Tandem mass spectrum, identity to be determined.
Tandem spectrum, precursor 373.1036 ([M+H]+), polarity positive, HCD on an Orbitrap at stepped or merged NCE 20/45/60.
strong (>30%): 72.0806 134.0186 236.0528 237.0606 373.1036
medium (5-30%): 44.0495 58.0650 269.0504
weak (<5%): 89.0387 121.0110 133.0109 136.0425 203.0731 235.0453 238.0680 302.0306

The [M+H]+ assignment implies a neutral mass of 373.1036 - 1.0073 = 372.0963 Da.
Candidates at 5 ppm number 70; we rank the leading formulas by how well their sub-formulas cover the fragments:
C11H16N8O5S -0.3 ppm, 100%
C19H20N2O2S2 -0.8 ppm, 100%
C13H19F3N2O5S -1.0 ppm, 100%
C17H14F2N6S -1.5 ppm, 100%
Candidates C19H20N2O2S2 and C11H16N8O5S share identical fragment coverage; final call C19H20N2O2S2 (-0.8 ppm, RDBE 11).
Proposed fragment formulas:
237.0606 C15H11NS+, loss of C4H10NO2S
236.0528 C15H10NS+, loss of C4H11NO2S
72.0806 C4H10N+, loss of C15H11NO2S2
58.0650 C3H8N+, loss of C16H13NO2S2
44.0495 C2H6N+, loss of C17H15NO2S2
Identified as N,N-diethyl-3-(2-phenyl-1,3-thiazol-4-yl)benzenesulfonamide (C19H20N2O2S2); SMILES: CCN(CC)S(=O)(=O)c1cccc(-c2csc(-c3ccccc3)n2)c1
Isomeric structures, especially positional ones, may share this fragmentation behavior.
